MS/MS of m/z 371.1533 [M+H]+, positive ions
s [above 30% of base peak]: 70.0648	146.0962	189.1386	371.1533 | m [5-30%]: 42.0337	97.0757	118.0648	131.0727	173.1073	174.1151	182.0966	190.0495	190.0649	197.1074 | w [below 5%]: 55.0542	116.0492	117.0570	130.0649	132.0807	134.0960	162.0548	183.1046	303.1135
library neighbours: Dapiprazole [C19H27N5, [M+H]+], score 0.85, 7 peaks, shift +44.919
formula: C19H22N4O2S
precursor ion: C19H23N4O2S+
smiles: Cc1ccccc1N1CCN(CC2=NS(=O)(=O)c3ccccc3N2)CC1
instrument: Orbitrap ID-X
collision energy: NCE 15/20/45/60 merged
